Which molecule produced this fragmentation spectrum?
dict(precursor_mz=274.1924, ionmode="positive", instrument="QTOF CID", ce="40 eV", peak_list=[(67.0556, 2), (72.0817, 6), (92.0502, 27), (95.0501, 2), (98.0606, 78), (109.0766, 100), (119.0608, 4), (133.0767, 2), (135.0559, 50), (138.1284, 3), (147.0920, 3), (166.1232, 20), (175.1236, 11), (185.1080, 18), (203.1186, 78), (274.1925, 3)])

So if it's [M+H]+, the molecule itself is 274.1924 - 1.0073 = 273.1851 Da.
With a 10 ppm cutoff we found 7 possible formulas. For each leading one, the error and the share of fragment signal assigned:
C13H24FN3O2 -0.5 ppm, 50%
C14H28NO2P -2.4 ppm, 25%
C16H23N3O +3.7 ppm, 91%
C13H27N3OS -8.6 ppm, 50%
C9H20FN9 +9.3 ppm, 32%
The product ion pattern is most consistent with C16H23N3O (mass error +3.7 ppm, RDBE 7).
Fragment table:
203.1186 C12H15N2O+, loss of pyrrolidine (C4H9N)
166.1232 C10H16NO+, loss of C6H8N2
109.0766 C6H9N2+, loss of C10H15NO
98.0606 C5H8NO+, loss of C11H16N2
92.0502 C6H6N+, loss of C10H18N2O
Fragmentation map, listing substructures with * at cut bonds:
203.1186 *C(=O)C1CCC(Nc2cccc(C)n2)C1
166.1232 *C1CCC(C(=O)N2CCCC2)C1
109.0766 *Nc1cccc(C)n1
98.0606 *C(=O)N1CCCC1
The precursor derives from 6-methyl-N-[(1S,3R)-3-(pyrrolidine-1-carbonyl)cyclopentyl]pyridin-2-amine (C16H23N3O), SMILES c1cc(C)nc(NC2CCC(C(=O)N3CCCC3)C2)c1.
The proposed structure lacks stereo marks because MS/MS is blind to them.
